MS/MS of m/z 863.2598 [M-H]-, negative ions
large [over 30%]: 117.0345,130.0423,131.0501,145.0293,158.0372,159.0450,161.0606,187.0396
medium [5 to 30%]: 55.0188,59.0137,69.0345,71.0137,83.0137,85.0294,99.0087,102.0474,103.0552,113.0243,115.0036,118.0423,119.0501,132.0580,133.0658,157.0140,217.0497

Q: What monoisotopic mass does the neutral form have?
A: 864.2688
Q: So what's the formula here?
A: C40H48O21
Q: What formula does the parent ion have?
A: C40H47O21-
Q: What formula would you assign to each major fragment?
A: 187.0396 C11H7O3-, 159.0450 C10H7O2-, 158.0372 C10H6O2-, 131.0501 C9H7O-, 117.0345 C8H5O-
Q: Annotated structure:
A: C(C(C)C)C1(C(=O)OCc2ccc(OC3OC(CO)C(O)C(O)C3O)cc2)CC(=O)OC(C(=O)O)CC(=O)OCC2OC(O1)C(OC(=O)C=Cc1ccc(O)cc1)C(O)C2O
Q: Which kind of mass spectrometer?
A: Orbitrap ID-X, MSn scans merged into one pseudo-MS2
Q: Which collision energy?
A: stepped or merged NCE 20/30/40/60
